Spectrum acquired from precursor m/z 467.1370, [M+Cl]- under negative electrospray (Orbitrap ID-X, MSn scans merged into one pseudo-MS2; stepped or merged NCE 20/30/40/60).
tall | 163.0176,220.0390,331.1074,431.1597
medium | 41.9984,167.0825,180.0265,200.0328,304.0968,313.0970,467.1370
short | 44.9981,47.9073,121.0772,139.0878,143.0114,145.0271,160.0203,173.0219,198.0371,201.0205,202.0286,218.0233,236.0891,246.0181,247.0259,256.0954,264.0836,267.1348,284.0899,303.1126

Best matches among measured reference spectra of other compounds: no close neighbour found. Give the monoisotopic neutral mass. 432.1672. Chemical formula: C20H24F4N2O4. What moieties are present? amide; ketone; carbamate; benzene ring; piperidine; trifluoromethyl; aryl fluoride. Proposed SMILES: CC(C)(C)OC(=O)N1CCC(C(=O)NCC(=O)c2ccc(F)c(C(F)(F)F)c2)CC1.
